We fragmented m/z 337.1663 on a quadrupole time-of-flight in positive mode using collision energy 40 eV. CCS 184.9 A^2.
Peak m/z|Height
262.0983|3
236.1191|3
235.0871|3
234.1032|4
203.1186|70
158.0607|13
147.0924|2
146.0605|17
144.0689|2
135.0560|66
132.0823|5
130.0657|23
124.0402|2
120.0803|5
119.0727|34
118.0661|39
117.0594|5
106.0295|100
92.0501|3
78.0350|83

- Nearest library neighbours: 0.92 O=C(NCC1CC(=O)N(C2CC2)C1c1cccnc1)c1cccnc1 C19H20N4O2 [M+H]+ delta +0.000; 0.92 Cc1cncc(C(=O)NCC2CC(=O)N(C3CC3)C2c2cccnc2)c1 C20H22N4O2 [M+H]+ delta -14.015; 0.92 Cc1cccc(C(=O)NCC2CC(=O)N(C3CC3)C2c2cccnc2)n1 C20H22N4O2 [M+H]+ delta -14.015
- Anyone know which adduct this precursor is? [M+H]+
- State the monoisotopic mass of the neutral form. 336.1586
- Candidate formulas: C13H25ClF4N2O (-0.4 ppm), C12H20N10S (-0.9 ppm), C19H20N4O2 (+1.2 ppm), C16H21FN4O3 (-2.2 ppm), C11H25ClN8S (-6.3 ppm); 45 CHNOPSFCl formulas within 10 ppm
- Give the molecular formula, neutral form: C19H20N4O2
- Determine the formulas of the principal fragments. 203.1186 C12H15N2O+, 135.0560 C7H7N2O+, 118.0661 C8H8N+, 106.0295 C6H4NO+, 78.0350 C5H4N+
- Compute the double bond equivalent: 12
- Report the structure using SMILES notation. O=C(NCC1CC(=O)N(C2CC2)C1c1cccnc1)c1ccccn1
